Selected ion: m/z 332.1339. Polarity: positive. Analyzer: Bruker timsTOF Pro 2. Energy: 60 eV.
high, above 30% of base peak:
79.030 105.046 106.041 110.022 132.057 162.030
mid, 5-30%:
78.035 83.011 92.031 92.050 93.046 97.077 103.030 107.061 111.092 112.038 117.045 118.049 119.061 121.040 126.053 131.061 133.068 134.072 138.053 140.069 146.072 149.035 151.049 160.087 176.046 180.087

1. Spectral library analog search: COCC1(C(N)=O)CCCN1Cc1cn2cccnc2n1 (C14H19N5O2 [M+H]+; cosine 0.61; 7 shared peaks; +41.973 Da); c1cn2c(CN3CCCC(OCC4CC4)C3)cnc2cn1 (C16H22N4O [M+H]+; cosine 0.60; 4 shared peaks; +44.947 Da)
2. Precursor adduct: [M+H]+
3. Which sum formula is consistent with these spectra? C13H16F3N5O2
4. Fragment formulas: 162.030 C7H4N3O2+, 138.053 C5H7F3N+, 119.061 C7H7N2+, 112.038 C3H5F3N+, 110.022 C3H3F3N+
5. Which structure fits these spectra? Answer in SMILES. NC(=O)c1nccnc1C(=O)N1CCCN(CC(F)(F)F)CC1
